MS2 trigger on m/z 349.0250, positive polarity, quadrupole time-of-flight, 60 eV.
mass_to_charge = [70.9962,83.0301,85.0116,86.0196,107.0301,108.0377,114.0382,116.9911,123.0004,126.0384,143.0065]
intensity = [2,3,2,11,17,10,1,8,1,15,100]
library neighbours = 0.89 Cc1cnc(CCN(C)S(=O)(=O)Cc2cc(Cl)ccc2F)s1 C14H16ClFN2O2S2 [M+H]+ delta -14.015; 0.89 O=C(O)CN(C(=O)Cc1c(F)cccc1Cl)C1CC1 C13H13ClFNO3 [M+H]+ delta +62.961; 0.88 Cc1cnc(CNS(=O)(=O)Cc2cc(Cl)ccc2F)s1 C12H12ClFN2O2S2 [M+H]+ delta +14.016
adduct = [M+H]+
neutral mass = 348.0169
formula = C13H14ClFN2O2S2
fragments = 143.0065 C7H5ClF+; 108.0377 C7H5F+; 107.0301 C7H4F+
smiles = Cc1nc(CNS(=O)(=O)Cc2ccc(F)c(Cl)c2)sc1C
